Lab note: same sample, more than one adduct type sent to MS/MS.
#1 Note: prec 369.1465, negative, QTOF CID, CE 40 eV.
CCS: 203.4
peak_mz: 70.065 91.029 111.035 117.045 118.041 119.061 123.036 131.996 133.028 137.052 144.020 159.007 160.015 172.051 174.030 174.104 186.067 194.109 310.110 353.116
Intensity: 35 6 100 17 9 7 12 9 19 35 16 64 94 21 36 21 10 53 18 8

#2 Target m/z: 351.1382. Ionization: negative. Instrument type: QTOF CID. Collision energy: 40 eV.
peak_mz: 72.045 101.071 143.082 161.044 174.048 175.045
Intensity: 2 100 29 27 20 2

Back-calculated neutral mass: 370.1538 from 369.1465 as [M-H]-, 370.1560 from 351.1382 as [M-H-H2O]-.
- Which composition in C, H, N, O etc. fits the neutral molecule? C18H19FN6O2
- Write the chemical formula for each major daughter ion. from the [M-H-H2O]- precursor, 174.048 C9H5FN3-, 101.071 C4H9N2O-
- Structure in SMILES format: COc1ncc(NC(=O)N2CCCN(c3ncccc3F)CC2)cc1C#N
